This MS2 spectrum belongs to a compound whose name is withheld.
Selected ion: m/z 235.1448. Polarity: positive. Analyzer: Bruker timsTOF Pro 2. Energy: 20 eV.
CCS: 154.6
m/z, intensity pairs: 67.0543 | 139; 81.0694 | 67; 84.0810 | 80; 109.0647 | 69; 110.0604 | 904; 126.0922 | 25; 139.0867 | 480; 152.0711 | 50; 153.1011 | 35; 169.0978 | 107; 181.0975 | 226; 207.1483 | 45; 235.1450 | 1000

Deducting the [M+H-H2O]+ adduct from the precursor gives 235.1448 + 17.0033 = 252.1481 Da.
10 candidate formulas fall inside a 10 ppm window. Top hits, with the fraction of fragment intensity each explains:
C13H20N2O3 +2.8 ppm, 100%
C8H21ClN6O +6.2 ppm, 30%
C7H21N6O2P +6.9 ppm, 100%
Equal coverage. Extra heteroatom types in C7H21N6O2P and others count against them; C13H20N2O3 stands (+2.8 ppm, RDBE 5).
Annotated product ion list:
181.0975 C9H13N2O2+, loss of C4H6
169.0978 C8H13N2O2+, loss of C5H6
152.0711 C8H10NO2+, loss of C5H9N
139.0867 C7H11N2O+, loss of C6H8O
110.0604 C6H8NO+, loss of C7H11NO
109.0647 C7H9O+, loss of C6H10N2O
84.0810 C5H10N+, loss of C8H9NO2
81.0694 C6H9+, loss of C7H10N2O2
67.0543 C5H7+, loss of C8H12N2O2
Product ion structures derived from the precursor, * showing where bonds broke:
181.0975 *C(=O)C(*)CNC(=O)N1CC2CC1C2
152.0711 *C(=O)NCC(C(*)=O)C1CCC1
139.0867 *CNC(=O)N1CC2CC1C2
110.0604 *C(=O)N1CC2CC1C2
Our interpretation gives 3-({2-azabicyclo[2.1.1]hexane-2-carbonyl}amino)-2-cyclobutylpropanoic acid (C13H20N2O3): O=C(O)C(CNC(=O)N1CC2CC1C2)C1CCC1
